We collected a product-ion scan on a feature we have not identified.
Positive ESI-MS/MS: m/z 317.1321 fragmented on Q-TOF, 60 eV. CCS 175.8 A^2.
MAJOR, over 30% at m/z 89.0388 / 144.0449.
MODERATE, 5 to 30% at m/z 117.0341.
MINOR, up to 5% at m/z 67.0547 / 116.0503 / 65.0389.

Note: [M+H]+ assumed; M = 317.1321 - 1.0073 = 316.1248 Da.
53 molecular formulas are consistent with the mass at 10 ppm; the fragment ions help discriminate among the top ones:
C15H14F2N6 +0.1 ppm, 100%
C17H20N2O2S +0.9 ppm, 100%
C10H20N8S2 -1.3 ppm, 100%
C12H15F3N6O -3.5 ppm, 100%
Equally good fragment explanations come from C17H20N2O2S and C15H14F2N6. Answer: C17H20N2O2S, with +0.9 ppm error and RDBE 9.
Assign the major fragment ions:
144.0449 C9H6NO+, loss of C8H15NOS
67.0547 C5H7+, loss of C12H14N2O2S
The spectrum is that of N-[2-(ethylsulfanyl)cyclopentyl]-1-oxo-1,2-dihydroisoquinoline-3-carboxamide, C17H20N2O2S, SMILES CCSC1CCCC1NC(=O)c1cc2ccccc2c(=O)[nH]1.
